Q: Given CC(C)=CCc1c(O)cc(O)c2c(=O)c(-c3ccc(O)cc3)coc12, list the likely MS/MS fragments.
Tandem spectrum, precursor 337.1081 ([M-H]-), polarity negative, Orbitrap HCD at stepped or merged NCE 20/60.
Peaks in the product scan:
m/z (Th):
198.068 225.055 226.063 253.050 281.045 282.053 337.108
rel. int.:
0.021 0.039 0.046 0.077 0.046 0.106 1.000
